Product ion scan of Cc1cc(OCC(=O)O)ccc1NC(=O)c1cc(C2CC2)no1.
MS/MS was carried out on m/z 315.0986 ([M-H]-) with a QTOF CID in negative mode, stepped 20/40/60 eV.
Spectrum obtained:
92.0508   9, 108.0458   2, 120.0453   25, 122.0481   3, 148.0403   100, 150.0436   6, 162.0561   3, 256.0855   3, 257.0938   85, 315.1002   11
Ion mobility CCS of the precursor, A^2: 172.3
